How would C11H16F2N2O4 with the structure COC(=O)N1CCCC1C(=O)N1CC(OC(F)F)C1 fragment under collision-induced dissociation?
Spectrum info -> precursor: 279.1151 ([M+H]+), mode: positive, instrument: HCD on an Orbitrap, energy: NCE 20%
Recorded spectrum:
Big peaks (over 30%) | 128.071 [C6H10NO2+]
Mid-size peaks (5 to 30%) | 247.089 [C10H13F2N2O3+] / 219.094 [C9H13F2N2O2+]
Small peaks (up to 5%) | 156.066 [C7H10NO3+]
